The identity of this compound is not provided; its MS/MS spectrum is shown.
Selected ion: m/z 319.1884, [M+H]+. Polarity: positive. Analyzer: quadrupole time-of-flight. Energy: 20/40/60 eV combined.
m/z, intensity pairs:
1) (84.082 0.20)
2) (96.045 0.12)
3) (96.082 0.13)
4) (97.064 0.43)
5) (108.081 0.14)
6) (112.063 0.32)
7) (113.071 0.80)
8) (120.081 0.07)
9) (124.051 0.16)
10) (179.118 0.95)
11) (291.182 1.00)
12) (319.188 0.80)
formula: C15H22N6O2
groups: amide; pyrazole
smiles: CCn1cc(OC2CCCC2NC(=O)Cc2cnnn2C)cn1
